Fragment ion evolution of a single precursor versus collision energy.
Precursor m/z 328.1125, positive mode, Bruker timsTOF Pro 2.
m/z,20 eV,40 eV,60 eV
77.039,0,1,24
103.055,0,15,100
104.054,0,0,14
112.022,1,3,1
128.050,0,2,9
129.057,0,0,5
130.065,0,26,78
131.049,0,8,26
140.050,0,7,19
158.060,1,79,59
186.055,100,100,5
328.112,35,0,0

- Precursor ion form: [M+H]+
- Fragment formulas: 186.055 C11H8NO2+, 158.060 C10H8NO+, 140.050 C10H6N+, 130.065 C9H8N+, 77.039 C6H5+
- Write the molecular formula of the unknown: C17H17N3O2S
- Give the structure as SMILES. Cc1nc(CN(C)C(=O)c2ccc(-c3ccco3)nc2C)cs1
